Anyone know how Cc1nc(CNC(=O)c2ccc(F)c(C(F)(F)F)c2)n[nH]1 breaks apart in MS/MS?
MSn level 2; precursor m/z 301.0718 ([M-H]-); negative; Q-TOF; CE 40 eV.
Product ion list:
82.041 51 C3H4N3-
92.995 7
163.016 100 C7H3F4-
163.020 14
206.023 91
206.029 12
